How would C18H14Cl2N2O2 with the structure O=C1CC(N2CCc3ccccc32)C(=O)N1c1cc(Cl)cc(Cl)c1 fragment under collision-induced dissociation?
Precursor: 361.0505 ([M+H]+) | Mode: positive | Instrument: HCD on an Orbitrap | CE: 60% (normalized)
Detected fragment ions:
118.0648:57[C8H8N+] 119.0726:100[C8H9N+] 130.0649:6[C9H8N+] 172.0755:4[C11H10NO+]
